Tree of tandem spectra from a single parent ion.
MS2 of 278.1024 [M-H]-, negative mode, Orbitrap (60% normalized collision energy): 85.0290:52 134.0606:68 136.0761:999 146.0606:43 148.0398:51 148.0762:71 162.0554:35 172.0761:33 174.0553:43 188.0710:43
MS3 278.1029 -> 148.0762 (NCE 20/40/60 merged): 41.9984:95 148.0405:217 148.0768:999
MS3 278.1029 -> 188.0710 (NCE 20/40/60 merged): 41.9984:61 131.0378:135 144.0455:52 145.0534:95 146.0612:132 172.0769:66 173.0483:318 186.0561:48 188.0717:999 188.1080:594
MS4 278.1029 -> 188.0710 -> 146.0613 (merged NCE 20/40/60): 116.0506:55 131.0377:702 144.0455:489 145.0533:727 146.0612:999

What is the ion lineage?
C14H16NO5- -(C5H6O4)-> C9H10NO-
C14H16NO5- -(C3H6O3)-> C11H10NO2- -(C2H2O)-> C9H8NO-
1. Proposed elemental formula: C14H17NO5
2. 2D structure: Cc1ccc(NC(=O)C2CCC(C(=O)O)O2)c(C)c1O
